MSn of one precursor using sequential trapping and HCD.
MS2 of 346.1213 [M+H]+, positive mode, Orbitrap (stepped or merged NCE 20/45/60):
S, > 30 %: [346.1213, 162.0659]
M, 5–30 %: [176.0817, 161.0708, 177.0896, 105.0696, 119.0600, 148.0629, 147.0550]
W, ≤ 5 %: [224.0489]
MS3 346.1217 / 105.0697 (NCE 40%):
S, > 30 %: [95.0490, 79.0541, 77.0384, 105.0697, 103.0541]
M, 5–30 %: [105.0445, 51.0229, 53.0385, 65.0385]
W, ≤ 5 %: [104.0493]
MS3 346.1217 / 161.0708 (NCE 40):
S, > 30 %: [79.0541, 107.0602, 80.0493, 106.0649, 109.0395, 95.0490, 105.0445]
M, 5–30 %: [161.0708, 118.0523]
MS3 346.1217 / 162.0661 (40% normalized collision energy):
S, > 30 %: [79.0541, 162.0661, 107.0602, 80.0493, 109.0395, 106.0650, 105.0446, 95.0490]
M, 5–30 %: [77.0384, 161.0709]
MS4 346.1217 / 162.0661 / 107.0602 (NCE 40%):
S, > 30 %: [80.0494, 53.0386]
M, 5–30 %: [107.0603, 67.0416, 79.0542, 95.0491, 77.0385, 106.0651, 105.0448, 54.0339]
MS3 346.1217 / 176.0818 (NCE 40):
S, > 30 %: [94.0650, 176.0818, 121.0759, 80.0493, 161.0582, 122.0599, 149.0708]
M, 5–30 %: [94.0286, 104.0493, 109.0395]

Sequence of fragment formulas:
C17H20N3O3S+, minus C9H11N3O3S gives C8H9+
C17H20N3O3S+, minus C8H11NO2S gives C9H9N2O+
C17H20N3O3S+, minus C9H12O2S gives C8H8N3O+, minus C2HNO gives C6H7N2+
C17H20N3O3S+, minus C8H10O2S gives C9H10N3O+
formula	C17H19N3O3S
smiles	Cc1cccc(CS(=O)(=O)NCc2ccc(-c3ccnn3C)o2)c1
